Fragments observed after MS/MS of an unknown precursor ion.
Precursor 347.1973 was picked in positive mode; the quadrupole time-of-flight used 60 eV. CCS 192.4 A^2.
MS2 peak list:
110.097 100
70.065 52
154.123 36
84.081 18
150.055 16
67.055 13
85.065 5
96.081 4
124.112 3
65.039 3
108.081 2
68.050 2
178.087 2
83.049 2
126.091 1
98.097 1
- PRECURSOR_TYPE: [M+H]+
- Exact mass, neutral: 346.1893
- Formula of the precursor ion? C19H27N2O4+
- Based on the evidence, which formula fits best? C19H26N2O4
- Ring/double-bond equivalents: 8
- Please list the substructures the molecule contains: ester; amide; tertiary amine; benzene ring; pyrrolidine
- SMILES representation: CCOC(=O)c1cccc(NC(=O)C2CCCN2C2CCOCC2)c1
